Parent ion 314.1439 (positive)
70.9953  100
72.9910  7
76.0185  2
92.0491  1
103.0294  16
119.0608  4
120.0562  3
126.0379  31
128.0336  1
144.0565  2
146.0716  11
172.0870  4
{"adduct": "[M+H]+", "formula": "C16H19N5S", "fragments": "172.0870 C10H10N3+, 146.0716 C8H8N3+, 126.0379 C6H8NS+, 119.0608 C7H7N2+, 103.0294 C6H3N2+", "smiles": "CCc1nc(CN2CCN(c3cc(C#N)ccn3)CC2)cs1", "name": "2-{4-[(2-ethyl-1,3-thiazol-4-yl)methyl]piperazin-1-yl}pyridine-4-carbonitrile", "instrument": "Bruker timsTOF Pro 2", "collision_energy": "60 eV", "ccs": "182.1"}
